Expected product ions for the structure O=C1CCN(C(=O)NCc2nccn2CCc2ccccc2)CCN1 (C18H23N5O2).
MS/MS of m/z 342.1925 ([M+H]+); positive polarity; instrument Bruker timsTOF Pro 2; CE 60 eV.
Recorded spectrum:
77.0388 17%,
79.0544 18%,
81.0448 9%,
91.0544 2%,
99.0554 4%,
103.0545 17%,
105.0701 100%,
115.0547 3%,
117.0701 3%,
156.0682 3%,
169.0764 11%,
170.0829 6%,
183.0925 2%,
185.1076 13%
Collision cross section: 176.4
